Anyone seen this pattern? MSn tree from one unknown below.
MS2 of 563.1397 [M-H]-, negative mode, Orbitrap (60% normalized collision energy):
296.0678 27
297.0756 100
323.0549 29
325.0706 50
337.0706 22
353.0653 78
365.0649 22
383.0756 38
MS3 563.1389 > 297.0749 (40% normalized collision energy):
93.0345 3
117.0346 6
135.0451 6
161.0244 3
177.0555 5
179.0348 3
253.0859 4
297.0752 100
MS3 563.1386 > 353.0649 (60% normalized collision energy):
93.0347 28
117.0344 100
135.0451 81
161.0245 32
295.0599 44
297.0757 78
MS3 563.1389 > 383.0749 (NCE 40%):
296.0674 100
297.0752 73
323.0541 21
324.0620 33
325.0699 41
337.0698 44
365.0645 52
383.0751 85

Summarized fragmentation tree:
C26H27O14- -(C9H14O9)-> C17H13O5-
C26H27O14- -(C7H14O7)-> C19H13O7-
C26H27O14- -(C6H12O6)-> C20H15O8-
FORMULA: C26H28O14
NP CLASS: Shikimates and Phenylpropanoids; Flavonoids; Flavones
SMILES: o1c(-c2ccc(O)cc2)cc(=O)c2c(O)c(C3OC(CO)C(O)C(O)C3O)c(O)c(C3OCC(O)C(O)C3O)c12
NAME: Schaftoside
